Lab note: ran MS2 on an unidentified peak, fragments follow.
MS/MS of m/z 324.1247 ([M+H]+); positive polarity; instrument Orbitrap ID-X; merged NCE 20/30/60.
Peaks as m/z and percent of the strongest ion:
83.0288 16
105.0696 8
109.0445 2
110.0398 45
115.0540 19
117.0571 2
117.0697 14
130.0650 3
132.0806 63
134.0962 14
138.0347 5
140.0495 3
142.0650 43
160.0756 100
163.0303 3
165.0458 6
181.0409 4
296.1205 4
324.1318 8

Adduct [M+H]+ -> M = 324.1247 - 1.0073 = 323.1174 Da
Taking C17H14FN5O from the 24 candidates at 5 ppm (-2.5 ppm error, RDBE 13).
Proposed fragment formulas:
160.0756 C10H10NO+, loss of C7H5FN4
142.0650 C10H8N+, loss of C7H7FN4O
134.0962 C9H12N+, loss of C8H3FN4O
132.0806 C9H10N+, loss of C8H5FN4O
117.0697 C9H9+, loss of C8H6FN5O
115.0540 C9H7+, loss of C8H8FN5O
105.0696 C8H9+, loss of C9H6FN5O
Q: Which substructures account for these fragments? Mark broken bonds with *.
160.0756 *C(=O)N1CCc2ccccc2C1
134.0962 *N1CCc2ccccc2C1
132.0806 *N1CCc2ccccc2C1
117.0697 *CCc1ccccc1C*
Solution: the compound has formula C17H14FN5O and SMILES O=C(c1nnn(-c2ccc(F)cc2)n1)N1CCc2ccccc2C1.
